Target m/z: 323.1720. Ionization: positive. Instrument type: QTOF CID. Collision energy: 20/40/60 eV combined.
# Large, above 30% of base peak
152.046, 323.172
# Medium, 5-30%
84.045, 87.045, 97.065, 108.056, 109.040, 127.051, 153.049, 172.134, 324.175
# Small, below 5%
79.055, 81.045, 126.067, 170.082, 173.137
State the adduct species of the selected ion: [M+H]+. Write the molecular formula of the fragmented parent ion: C15H23N4O4+. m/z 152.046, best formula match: C6H6N3O2+. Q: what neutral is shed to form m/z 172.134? C6H5N3O2. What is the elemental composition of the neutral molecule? C15H22N4O4. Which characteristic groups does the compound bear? methoxy; urea; morpholine; pyrimidine. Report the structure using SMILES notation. COc1nccc(NC(=O)N2CC(C)OC3(CCOCC3)C2)n1.
